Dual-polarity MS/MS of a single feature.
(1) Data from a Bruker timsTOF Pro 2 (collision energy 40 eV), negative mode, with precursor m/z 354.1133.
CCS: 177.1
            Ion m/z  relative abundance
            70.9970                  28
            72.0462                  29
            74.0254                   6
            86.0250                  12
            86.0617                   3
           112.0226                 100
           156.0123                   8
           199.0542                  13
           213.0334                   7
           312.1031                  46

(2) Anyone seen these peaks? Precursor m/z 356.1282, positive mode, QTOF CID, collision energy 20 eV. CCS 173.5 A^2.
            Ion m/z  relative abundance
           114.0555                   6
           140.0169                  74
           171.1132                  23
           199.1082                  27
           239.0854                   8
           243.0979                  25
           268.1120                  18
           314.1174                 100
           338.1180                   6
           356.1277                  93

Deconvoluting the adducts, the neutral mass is 355.1206 from 354.1133 as [M-H]-; 355.1209 from 356.1282 as [M+H]+.
1. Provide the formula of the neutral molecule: C15H21N3O5S
2. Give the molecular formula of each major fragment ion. from the [M+H]+ precursor, 314.1174 C13H20N3O4S+, 243.0979 C10H15N2O5+, 199.1082 C9H15N2O3+, 171.1132 C8H15N2O2+, 140.0169 C6H6NOS+
3. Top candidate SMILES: CC(=O)N(CC(=O)O)CC1CN(C(=O)c2sc(C)nc2C)CCO1
